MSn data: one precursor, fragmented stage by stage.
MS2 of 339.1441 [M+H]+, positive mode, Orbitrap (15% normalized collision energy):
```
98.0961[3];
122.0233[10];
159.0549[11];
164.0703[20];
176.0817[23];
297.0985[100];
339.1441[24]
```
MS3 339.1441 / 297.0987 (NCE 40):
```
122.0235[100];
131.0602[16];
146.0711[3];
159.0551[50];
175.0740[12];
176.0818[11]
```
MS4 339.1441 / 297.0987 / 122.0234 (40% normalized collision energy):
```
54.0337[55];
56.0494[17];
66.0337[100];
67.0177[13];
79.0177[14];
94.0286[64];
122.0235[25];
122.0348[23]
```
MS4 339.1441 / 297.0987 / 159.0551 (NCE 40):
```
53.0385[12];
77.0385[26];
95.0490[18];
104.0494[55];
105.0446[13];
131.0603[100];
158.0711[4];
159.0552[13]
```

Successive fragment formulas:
C18H19N4O3+, minus C3H6 gives C15H13N4O3+, minus C9H9N3O gives C6H4NO2+
C18H19N4O3+, minus C3H6 gives C15H13N4O3+, minus C6H6N2O2 gives C9H7N2O+
1. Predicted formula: C18H18N4O3
2. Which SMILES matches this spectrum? CC(C)Oc1ccc(C(=O)NCc2nccnc2-c2ccco2)cn1
